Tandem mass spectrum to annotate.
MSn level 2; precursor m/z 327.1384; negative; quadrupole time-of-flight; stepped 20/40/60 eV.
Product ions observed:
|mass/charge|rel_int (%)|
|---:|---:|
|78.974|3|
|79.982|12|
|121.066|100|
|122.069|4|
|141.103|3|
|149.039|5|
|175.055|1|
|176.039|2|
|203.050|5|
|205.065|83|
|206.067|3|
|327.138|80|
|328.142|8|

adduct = [M-H]-
formula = C15H24N2O4S
groups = alcohol; tertiary amine; sulfonamide; benzene ring; pyrrolidine
name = 1-[3-(2,5-dimethylphenoxy)-2-hydroxypropyl]pyrrolidine-3-sulfonamide
smiles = Cc1ccc(C)c(OCC(O)CN2CCC(S(N)(=O)=O)C2)c1
